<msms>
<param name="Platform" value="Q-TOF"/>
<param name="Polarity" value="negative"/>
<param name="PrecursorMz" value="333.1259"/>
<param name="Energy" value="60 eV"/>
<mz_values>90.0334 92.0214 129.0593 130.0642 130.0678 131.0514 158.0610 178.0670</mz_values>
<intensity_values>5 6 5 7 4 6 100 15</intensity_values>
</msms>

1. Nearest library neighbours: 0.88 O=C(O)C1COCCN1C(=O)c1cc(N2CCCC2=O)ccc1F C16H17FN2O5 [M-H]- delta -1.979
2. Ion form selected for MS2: [M-H]-
3. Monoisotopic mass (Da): 334.1329
4. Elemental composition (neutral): C17H19FN2O4
5. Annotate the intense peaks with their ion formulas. 178.0670 C10H9FNO-, 158.0610 C10H8NO-, 130.0642 C9H8N-
6. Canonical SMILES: CC1(C(=O)O)CCN(C(=O)c2cc(N3CCCC3=O)ccc2F)C1
